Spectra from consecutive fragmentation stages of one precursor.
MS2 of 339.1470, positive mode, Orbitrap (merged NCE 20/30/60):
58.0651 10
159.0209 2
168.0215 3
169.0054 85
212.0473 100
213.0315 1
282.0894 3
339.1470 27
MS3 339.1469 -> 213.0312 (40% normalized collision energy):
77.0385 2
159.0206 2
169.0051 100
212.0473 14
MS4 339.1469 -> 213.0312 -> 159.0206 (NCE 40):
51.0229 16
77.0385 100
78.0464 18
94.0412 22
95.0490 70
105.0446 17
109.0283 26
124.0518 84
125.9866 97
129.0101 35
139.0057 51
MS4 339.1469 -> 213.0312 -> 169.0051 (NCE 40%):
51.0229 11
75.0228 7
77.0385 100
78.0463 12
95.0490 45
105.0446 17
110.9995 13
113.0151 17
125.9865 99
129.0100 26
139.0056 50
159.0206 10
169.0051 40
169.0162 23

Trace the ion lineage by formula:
C17H24ClN2O3+ -(C7H14N2)-> C10H10ClO3+ -(C3H2O)-> C7H8ClO2+
C17H24ClN2O3+ -(C7H14N2)-> C10H10ClO3+ -(C2H4O)-> C8H6ClO2+
Question: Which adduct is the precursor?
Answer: [M+H]+
Question: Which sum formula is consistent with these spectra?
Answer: C17H23ClN2O3
Question: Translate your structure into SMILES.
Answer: CCN1CCC2(CC1)OCCN2C(=O)c1ccc(OC)c(Cl)c1
